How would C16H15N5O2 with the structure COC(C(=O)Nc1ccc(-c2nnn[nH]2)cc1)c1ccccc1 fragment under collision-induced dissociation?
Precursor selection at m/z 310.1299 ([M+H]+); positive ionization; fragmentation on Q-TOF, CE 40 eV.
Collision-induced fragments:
- MINOR: 180.081 [C13H10N+], 153.071, 129.045, 77.039 [C6H5+]
- MODERATE: 198.066, 91.054 [C7H7+]
- MAJOR: 207.092, 121.065 [C8H9O+]
